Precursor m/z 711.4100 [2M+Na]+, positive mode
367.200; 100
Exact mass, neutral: 344.2100. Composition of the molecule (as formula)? C20H28N2O3. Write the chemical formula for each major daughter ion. 367.200 C20H28N2NaO3+. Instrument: Bruker timsTOF Pro 2. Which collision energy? stepped 20/40/60 eV. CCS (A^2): 270.9.
